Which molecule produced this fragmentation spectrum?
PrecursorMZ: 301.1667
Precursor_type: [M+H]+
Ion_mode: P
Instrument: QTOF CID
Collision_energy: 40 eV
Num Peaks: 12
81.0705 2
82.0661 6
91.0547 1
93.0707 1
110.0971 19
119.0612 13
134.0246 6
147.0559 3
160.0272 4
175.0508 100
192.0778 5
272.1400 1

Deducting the [M+H]+ adduct from the precursor gives 301.1667 - 1.0073 = 300.1594 Da.
Of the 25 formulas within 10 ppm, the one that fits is C16H20N4O2 (+2.7 ppm, RDBE 9).
Fragment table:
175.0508 C9H7N2O2+, loss of C7H14N2
134.0246 C7H4NO2+, loss of C9H17N3
119.0612 C7H7N2+, loss of C9H14N2O2
110.0971 C7H12N+, loss of C9H9N3O2
82.0661 C5H8N+, loss of C11H13N3O2
Fragment-to-structure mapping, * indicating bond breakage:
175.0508 *C(=O)c1occc1-c1cnn(C)c1
110.0971 *C1CCNC12CCC2
82.0661 *CNC1(*)CCC1
Taken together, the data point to N-{5-azaspiro[3.4]octan-8-yl}-3-(1-methyl-1H-pyrazol-4-yl)furan-2-carboxamide (C16H20N4O2; Cn1cc(-c2ccoc2C(=O)NC2CCNC23CCC3)cn1).
